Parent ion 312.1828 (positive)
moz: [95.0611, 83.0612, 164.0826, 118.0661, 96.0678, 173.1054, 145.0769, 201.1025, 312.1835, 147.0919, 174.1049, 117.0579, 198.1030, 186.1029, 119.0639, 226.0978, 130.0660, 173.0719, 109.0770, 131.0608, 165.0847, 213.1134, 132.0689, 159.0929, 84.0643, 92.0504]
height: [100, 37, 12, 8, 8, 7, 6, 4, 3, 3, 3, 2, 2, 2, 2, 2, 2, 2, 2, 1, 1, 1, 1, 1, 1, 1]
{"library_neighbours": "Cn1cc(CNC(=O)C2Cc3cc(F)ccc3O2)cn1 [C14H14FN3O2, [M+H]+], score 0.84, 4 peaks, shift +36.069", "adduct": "[M+H]+", "neutral_mass": "311.1746", "formula": "C17H21N5O", "fragments": "201.1025 C12H13N2O+, 164.0826 C8H10N3O+, 147.0919 C9H11N2+, 145.0769 C9H9N2+, 118.0661 C8H8N+, 95.0611 C5H7N2+, 83.0612 C4H7N2+", "rdbe": "10", "groups": "lactam, secondary amine, pyridine, imidazole", "smiles": "Cn1cncc1CNC1CC(=O)N(C2CC2)C1c1cccnc1", "instrument": "Bruker timsTOF Pro 2", "collision_energy": "40 eV", "ccs": "176.2"}
